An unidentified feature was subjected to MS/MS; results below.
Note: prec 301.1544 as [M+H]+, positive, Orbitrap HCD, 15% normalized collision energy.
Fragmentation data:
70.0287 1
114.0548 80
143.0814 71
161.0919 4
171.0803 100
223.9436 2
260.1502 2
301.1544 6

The [M+H]+ assignment implies a neutral mass of 301.1544 - 1.0073 = 300.1471 Da.
Entry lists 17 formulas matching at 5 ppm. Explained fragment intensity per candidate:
C17H20N2O3 -0.9 ppm, 99%
C8H22FN6O3P -1.3 ppm, 99%
C11H21N6O2P +2.5 ppm, 98%
Equal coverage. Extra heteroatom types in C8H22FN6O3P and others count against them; C17H20N2O3 stands (-0.9 ppm, RDBE 9).
Proposed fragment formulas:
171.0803 C12H11O+, loss of C5H10N2O2
143.0814 C6H11N2O2+, loss of C11H10O
114.0548 C5H8NO2+, loss of C12H13NO
Explained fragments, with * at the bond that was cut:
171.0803 *Cc1c(OC)ccc2ccccc12
143.0814 *CNC(=O)N1CCOCC1
114.0548 *C(=O)N1CCOCC1
Everything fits COc1ccc2ccccc2c1CNC(=O)N1CCOCC1, a C17H20N2O3 molecule.
